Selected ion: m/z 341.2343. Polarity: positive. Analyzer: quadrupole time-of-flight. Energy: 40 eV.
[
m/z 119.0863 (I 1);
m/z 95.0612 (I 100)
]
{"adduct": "[M+H]+", "neutral_mass": "340.2263", "candidate_formulas": "C12H30ClFN8 (+1.2 ppm), C20H28N4O (+2.1 ppm), C20H36S2 (+3.5 ppm), C15H34FN2O3P (-6.1 ppm), C17H34F2O2S (+6.7 ppm); 20 CHNOPSFCl formulas within 10 ppm", "formula": "C20H28N4O", "precursor_ion": "C20H29N4O+", "groups": "amide; tertiary amine; benzene ring; pyrazole", "smiles": "Cc1ccc(C(C)C(=O)N2CCCN(Cc3cnn(C)c3)CC2)cc1"}
